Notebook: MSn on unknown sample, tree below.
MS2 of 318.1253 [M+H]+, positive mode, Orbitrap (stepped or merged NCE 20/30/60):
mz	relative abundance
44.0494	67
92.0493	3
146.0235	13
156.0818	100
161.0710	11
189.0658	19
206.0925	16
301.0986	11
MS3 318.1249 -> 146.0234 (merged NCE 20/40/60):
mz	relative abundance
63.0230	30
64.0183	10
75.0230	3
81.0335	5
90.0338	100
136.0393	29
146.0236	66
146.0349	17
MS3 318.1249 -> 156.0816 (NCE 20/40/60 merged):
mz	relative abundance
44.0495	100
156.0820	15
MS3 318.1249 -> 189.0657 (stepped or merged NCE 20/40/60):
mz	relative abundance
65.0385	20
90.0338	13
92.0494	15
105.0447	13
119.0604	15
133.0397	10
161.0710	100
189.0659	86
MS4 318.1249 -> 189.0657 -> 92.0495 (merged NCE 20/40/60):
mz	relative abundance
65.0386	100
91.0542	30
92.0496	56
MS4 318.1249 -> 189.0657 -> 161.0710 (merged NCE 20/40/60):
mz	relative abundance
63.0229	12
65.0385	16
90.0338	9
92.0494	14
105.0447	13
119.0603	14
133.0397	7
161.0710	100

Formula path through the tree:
C16H17FN3O3+ -(C8H13FN2O)-> C8H4NO2+
C16H17FN3O3+ -(C8H6N2O2)-> C8H11FNO+
C16H17FN3O3+ -(C6H8FNO)-> C10H9N2O2+ -(C4H3NO2)-> C6H6N+
C16H17FN3O3+ -(C6H8FNO)-> C10H9N2O2+ -(CO)-> C9H9N2O+
{"formula": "C16H16FN3O3", "smiles": "NC(=O)c1cccc(NC(=O)NCCOc2ccc(F)cc2)c1"}
